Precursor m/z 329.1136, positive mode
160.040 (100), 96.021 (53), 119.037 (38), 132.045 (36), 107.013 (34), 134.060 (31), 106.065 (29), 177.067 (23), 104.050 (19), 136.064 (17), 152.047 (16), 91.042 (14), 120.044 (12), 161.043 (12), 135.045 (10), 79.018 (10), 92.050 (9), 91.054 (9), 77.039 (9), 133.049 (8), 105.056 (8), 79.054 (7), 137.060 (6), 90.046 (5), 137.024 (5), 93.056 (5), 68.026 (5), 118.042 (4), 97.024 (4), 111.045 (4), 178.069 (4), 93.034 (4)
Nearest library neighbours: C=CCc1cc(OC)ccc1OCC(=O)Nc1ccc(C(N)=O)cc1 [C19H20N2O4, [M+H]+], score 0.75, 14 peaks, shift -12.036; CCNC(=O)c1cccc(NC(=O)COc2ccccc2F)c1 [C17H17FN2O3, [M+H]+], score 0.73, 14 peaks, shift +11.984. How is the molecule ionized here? [M+H]+. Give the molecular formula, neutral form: C17H16N2O5. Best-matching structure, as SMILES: NC(=O)c1ccc(NC(=O)COc2ccc3c(c2)OCCO3)cc1. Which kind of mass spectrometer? Bruker timsTOF Pro 2. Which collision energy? 60 eV. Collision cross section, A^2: 190.5.
